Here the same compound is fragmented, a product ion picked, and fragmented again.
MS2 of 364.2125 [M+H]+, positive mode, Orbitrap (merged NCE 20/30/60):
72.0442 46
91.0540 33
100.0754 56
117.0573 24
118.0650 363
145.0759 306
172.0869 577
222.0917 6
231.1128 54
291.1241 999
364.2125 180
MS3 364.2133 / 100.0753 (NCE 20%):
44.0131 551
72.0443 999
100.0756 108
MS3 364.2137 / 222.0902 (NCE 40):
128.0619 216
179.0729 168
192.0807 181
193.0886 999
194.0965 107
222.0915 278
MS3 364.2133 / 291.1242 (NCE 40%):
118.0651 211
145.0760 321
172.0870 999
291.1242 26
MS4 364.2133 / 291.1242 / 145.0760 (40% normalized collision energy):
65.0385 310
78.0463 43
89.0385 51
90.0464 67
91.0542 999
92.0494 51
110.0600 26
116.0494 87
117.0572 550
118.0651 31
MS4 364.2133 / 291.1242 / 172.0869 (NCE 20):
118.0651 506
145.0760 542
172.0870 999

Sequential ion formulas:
C21H26N5O+, minus C16H16N4 gives C5H10NO+
C21H26N5O+, minus C6H14N4 gives C15H12NO+
C21H26N5O+, minus C4H11N gives C17H15N4O+, minus C8H6N2O gives C9H9N2+
C21H26N5O+, minus C4H11N gives C17H15N4O+, minus C7H5NO gives C10H10N3+
1. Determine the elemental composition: C21H25N5O
2. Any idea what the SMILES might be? CCN(CC)C(=O)c1ccc(NCc2ccc(-n3cncn3)c(C)c2)cc1
3. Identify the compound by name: N,N-diethyl-4-({[3-methyl-4-(1H-1,2,4-triazol-1-yl)phenyl]methyl}amino)benzamide
